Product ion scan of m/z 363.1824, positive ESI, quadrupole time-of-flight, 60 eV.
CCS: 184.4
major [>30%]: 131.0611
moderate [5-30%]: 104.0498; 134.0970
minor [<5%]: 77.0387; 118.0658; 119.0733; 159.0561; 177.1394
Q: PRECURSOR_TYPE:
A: [M+H]+
Q: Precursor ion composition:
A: C21H23N4O2+
Q: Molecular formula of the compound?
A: C21H22N4O2
Q: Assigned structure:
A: C1CN(C(=O)Cn2c(=O)cnc3ccccc32)CCN1c1cccc(C)c1
Q: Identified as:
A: 1-{2-[4-(3-methylphenyl)piperazin-1-yl]-2-oxoethyl}-1,2-dihydroquinoxalin-2-one
